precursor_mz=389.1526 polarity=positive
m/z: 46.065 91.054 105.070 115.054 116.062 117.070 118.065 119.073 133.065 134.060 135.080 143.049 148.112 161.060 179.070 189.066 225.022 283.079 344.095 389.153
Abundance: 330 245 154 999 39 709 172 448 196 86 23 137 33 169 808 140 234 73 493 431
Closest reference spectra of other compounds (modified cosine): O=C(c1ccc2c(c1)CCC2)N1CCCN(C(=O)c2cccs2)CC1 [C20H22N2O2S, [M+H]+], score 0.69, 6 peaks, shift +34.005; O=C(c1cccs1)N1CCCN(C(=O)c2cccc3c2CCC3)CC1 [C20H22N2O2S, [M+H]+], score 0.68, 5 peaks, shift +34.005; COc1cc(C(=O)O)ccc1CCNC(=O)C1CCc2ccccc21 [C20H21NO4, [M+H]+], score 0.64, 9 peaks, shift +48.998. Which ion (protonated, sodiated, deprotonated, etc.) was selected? [M+H]+. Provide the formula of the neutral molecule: C20H24N2O4S. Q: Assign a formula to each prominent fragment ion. 344.095 C18H18NO4S+; 119.073 C8H9N+; 117.070 C9H9+; 115.054 C9H7+; 46.065 C2H8N+. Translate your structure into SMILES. C1CCc2c1cc(C(=O)O)cc2S(=O)(=O)NCC(c1ccccc1)N(C)C. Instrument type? Orbitrap ID-X. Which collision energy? stepped or merged NCE 20/30/60.
